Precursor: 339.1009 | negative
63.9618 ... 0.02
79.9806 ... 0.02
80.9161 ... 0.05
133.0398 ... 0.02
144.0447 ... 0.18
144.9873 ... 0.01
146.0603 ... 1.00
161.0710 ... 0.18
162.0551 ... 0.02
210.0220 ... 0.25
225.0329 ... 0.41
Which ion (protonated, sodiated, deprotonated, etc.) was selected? [M-H]-. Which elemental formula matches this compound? C15H20N2O5S. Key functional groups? carboxylic acid; lactam; sulfonamide; benzene ring. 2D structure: CCCCC(NS(=O)(=O)c1ccc2c(c1)CCC(=O)N2)C(=O)O. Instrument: Orbitrap ID-X. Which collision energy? 60% (normalized).
